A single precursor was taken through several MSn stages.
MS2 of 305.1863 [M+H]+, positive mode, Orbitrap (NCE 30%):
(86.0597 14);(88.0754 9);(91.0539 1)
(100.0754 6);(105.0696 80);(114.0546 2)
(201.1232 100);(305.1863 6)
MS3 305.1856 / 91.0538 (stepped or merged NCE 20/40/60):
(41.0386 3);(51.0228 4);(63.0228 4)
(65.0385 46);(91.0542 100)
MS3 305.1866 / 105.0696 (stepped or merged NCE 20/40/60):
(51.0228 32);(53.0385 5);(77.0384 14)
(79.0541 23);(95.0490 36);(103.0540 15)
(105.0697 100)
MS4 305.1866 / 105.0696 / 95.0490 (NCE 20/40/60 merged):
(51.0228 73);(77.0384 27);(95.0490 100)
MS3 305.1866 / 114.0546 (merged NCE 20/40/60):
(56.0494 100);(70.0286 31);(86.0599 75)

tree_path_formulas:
C17H25N2O3+, minus C10H18N2O3 gives C7H7+
C17H25N2O3+, minus C9H16N2O3 gives C8H9+
C17H25N2O3+, minus C12H17NO gives C5H8NO2+
Question: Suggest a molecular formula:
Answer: C17H24N2O3
Question: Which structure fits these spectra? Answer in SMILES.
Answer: CC(c1ccccc1)N1CCOC(C(=O)N2CCOCC2)C1
